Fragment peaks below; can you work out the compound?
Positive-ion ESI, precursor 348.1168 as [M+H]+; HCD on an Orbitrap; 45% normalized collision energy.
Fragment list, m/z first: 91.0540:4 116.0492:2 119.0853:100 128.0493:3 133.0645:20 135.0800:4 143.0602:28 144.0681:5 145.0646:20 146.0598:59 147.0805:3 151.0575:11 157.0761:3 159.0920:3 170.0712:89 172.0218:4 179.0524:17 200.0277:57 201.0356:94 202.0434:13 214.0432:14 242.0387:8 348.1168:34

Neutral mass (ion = [M+H]+): 348.1168 - 1.0073 = 347.1095 Da.
Taking C20H17N3OS from the 41 candidates at 5 ppm (+0.8 ppm error, RDBE 14).
Can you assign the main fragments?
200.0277 C10H6N3S+, loss of C10H12O
170.0712 C10H8N3+, loss of C10H10OS
145.0646 C10H9O+, loss of C10H9N3S
133.0645 C9H9O+, loss of C11H9N3S
119.0853 C9H11+, loss of C11H7N3OS
Each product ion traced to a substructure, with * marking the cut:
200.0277 *Sc1nnc2ccc3ccccc3n12
170.0712 *c1nnc2ccc3ccccc3n12
145.0646 *CC(=O)c1ccc(C)c(C)c1
133.0645 *C(=O)c1ccc(C)c(C)c1
Answer: C20H17N3OS, Cc1ccc(C(=O)CSc2nnc3ccc4ccccc4n23)cc1C
